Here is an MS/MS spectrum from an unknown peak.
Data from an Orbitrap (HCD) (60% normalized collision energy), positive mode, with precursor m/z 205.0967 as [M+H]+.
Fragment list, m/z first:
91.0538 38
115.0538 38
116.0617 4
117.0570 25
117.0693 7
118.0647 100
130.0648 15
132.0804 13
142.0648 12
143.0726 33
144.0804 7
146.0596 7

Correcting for [M+H]+, the parent compound comes out at 205.0967 - 1.0073 = 204.0894 Da.
Mass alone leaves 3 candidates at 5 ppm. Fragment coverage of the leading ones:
C6H13ClN6 +2.0 ppm, 0%
C11H12N2O2 -2.2 ppm, 100%
C6H12F4N2O +4.2 ppm, 0%
A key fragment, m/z 118.0647, matches C8H8N+ derived from C11H12N2O2 and has no counterpart in C6H13ClN6.
Scoring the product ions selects C11H12N2O2 (mass error -2.2 ppm, RDBE 7).
Interpreting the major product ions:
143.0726 C10H9N+, loss of CH4NO2
130.0648 C9H8N+, loss of glycine (C2H5NO2); indolylmethyl (quinolinium)
118.0647 C8H8N+, loss of C3H5NO2
117.0570 C8H7N+, loss of C3H6NO2
115.0538 C9H7+, loss of C2H6N2O2
Substructure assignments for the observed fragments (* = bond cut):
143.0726 *C(*)Cc1c[nH]c2ccccc12
130.0648 *Cc1c[nH]c2ccccc12
118.0647 *c1c[nH]c2ccccc12
117.0570 *c1c[nH]c2ccccc12
Which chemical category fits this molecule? Indolyl carboxylic acids and derivatives
Taxa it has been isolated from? Atractylodes lancea, Solanum lycopersicum, Caenorhabditis elegans, Pisum sativum and 28 more
The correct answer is D-Tryptophan, C11H12N2O2, SMILES c1ccc2[nH]cc(CC(N)C(=O)O)c2c1.
